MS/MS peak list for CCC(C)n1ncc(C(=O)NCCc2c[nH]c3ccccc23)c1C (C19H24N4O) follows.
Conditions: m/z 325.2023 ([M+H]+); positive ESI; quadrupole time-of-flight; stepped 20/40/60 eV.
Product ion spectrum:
strong (>30%): 109.0399 [C5H5N2O+] 144.0812 [C10H10N+] 165.1030 [C9H13N2O+]
medium (5-30%): 325.2029 [C19H25N4O+]
weak (<5%): 82.0287 117.0703 143.0732 [C10H9N+]
